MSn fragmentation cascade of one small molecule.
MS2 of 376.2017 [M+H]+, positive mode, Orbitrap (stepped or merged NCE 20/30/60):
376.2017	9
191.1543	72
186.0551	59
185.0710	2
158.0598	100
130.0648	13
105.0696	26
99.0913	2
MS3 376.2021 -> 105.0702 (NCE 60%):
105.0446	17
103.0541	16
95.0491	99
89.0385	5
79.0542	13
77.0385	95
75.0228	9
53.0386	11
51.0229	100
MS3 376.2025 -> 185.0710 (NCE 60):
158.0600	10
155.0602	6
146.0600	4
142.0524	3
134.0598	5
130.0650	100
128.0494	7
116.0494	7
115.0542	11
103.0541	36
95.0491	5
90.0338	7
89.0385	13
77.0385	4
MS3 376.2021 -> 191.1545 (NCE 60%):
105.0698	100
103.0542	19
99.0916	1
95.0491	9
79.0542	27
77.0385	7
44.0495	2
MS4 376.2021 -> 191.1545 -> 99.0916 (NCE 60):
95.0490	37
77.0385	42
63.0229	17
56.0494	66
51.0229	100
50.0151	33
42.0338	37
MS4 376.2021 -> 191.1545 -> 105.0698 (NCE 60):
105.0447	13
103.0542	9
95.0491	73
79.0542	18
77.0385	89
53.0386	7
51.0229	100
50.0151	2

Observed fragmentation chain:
C23H26N3O2+ -(C15H17N3O2)-> C8H9+
C23H26N3O2+ -(C12H17NO)-> C11H9N2O+
C23H26N3O2+ -(C11H7NO2)-> C12H19N2+ -(C7H8)-> C5H11N2+
C23H26N3O2+ -(C11H7NO2)-> C12H19N2+ -(C4H10N2)-> C8H9+
formula	C23H25N3O2
smiles	O=C(Cc1cc2ccccc2[nH]c1=O)N1CCN(CCc2ccccc2)CC1
